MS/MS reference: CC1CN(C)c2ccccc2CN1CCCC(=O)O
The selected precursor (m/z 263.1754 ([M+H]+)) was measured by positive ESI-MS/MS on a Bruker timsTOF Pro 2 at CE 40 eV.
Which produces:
162.128 (23%)[C11H16N+]  160.113 (8%)[C11H14N+]  148.112 (67%)[C10H14N+]
147.104 (9%)[C10H13N+]  145.089 (13%)[C10H11N+]  144.081 (7%)[C10H10N+]
134.097 (100%)[C9H12N+]  132.081 (14%)[C9H10N+]  131.075 (3%)[C9H9N+]
130.086 (5%)[C6H12NO2+]  126.092 (3%)[C7H12NO+]  120.081 (25%)[C8H10N+]
119.073 (12%)[C8H9N+]  118.065 (24%)[C8H8N+]  112.076 (11%)[C6H10NO+]
106.066 (5%)[C7H8N+]  96.081 (3%)[C6H10N+]  93.070 (3%)[C7H9+]
91.055 (13%)[C7H7+]  87.044 (8%)[C4H7O2+]
CCS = 157.8
